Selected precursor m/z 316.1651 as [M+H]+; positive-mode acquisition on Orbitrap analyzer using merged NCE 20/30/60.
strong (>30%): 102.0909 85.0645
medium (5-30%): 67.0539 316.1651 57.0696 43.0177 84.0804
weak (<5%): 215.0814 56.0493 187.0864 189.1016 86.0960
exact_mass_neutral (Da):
315.1583
Precursor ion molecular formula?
C17H22N3O3+
Exercise: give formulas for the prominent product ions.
102.0909 C5H12NO+, 85.0645 C5H9O+, 67.0539 C5H7+
Neutral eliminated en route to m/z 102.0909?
C12H10N2O2
Which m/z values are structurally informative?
57.0696 = butyl cation
What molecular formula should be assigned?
C17H21N3O3
How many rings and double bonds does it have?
9
Q: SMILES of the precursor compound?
c12c3cc(NC(=O)NCC4CCCO4)cc1CCN2C(=O)CC3
